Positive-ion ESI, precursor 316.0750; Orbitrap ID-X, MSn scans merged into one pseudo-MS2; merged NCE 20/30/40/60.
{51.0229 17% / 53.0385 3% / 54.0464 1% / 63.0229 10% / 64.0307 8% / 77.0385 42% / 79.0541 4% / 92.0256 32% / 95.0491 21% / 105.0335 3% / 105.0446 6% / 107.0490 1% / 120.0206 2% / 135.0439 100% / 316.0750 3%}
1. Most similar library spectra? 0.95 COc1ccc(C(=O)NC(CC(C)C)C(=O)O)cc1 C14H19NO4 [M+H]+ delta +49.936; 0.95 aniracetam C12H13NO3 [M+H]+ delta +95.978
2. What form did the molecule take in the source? [M+H]+
3. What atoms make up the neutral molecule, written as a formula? C15H13N3O3S
4. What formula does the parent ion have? C15H14N3O3S+
5. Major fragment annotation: 135.0439 C8H7O2+, 92.0256 C6H4O+, 77.0385 C6H5+
6. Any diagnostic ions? 135.0439 = methylenedioxybenzyl or methoxybenzoyl, 105.0335 = benzoyl, 77.0385 = phenyl
7. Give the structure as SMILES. COc1ccccc1C(=O)Nc1nnc(Cc2cccs2)o1
